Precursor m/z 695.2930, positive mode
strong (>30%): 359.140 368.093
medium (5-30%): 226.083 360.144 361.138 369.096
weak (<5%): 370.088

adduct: [2M+Na]+
formula: C17H24N2O3S
fragments: 359.140 C17H24N2NaO3S+
rdbe: 7
smiles: CN(C(=O)C1CCN(S(=O)(=O)Cc2ccccc2)CC1)C1CC1
name: N-cyclopropyl-N-methyl-1-phenylmethanesulfonylpiperidine-4-carboxamide
instrument: Bruker timsTOF Pro 2
collision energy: 20/40/60 eV combined
ccs: 257.4
